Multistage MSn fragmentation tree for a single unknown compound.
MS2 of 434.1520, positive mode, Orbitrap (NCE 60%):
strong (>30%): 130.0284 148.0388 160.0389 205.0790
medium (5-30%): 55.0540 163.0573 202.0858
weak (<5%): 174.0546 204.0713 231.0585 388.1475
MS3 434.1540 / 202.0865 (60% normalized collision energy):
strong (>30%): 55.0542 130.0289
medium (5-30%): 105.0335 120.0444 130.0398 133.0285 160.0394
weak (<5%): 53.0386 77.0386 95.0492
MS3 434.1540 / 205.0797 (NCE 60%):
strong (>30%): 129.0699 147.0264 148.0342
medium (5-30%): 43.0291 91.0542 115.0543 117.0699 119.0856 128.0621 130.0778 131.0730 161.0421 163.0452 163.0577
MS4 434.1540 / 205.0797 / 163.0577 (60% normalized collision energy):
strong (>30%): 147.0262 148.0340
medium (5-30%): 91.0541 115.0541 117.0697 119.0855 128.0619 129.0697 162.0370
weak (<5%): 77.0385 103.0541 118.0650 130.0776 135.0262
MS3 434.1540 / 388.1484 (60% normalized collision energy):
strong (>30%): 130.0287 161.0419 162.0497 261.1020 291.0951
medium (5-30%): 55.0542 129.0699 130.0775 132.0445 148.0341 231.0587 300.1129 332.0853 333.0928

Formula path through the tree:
C24H24N3O3S+, minus C12H12N2OS gives C12H12NO2+
C24H24N3O3S+, minus C13H11NO3 gives C11H13N2S+, minus CH2N2 gives C10H11S+
C24H24N3O3S+, minus CH2O2 gives C23H22N3OS+
1. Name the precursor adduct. [M+H]+
2. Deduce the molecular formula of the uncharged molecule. C24H23N3O3S
3. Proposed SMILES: Cc1ccc(-c2nc(NC(=O)C(C(C)C)N3C(=O)c4ccccc4C3=O)sc2C)cc1
4. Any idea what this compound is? 2-(1,3-dioxo-1,3-dihydro-2H-isoindol-2-yl)-3-methyl-N-[5-methyl-4-(4-methylphenyl)-1,3-thiazol-2-yl]butanamide
